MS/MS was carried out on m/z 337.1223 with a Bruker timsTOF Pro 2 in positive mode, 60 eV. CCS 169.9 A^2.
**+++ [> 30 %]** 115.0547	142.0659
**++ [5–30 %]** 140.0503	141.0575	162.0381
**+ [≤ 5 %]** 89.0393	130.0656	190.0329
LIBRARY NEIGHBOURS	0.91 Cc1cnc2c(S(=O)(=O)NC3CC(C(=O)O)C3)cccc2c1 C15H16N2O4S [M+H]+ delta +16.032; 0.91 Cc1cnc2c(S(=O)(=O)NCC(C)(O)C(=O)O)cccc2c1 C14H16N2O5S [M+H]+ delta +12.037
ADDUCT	[M+H]+
FORMULA	C16H20N2O4S
FRAGMENTS	190.0329 C10H8NOS+, 162.0381 C9H8NS+, 142.0659 C10H8N+, 140.0503 C10H6N+
SMILES	COC1CC(CO)N(S(=O)(=O)c2cccc3cc(C)cnc23)C1
